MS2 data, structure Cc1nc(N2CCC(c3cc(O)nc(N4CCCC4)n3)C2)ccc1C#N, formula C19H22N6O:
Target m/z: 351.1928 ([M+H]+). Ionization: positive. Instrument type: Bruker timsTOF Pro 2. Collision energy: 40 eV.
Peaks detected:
BEGIN PEAKS
- m/z 97.0768; rel 141
- m/z 114.1033; rel 148
- m/z 122.0608; rel 280
- m/z 146.0724; rel 422
- m/z 206.1294; rel 1000
- m/z 210.1035; rel 341
- m/z 218.1297; rel 543
- m/z 238.0979; rel 804
END PEAKS
Collision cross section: 186.4
